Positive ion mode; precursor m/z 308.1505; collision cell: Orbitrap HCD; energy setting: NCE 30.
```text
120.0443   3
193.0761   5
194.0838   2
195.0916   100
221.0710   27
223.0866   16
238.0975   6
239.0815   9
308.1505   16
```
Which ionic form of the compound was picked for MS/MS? [M+H]+. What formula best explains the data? C17H17N5O. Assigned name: 1-PHENYL-N-(PROPAN-2-YL)-5-(PYRIDIN-3-YL)-1H-1,2,3-TRIAZOLE-4-CARBOXAMIDE. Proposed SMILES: CC(C)NC(=O)c1nnn(-c2ccccc2)c1-c1cccnc1.
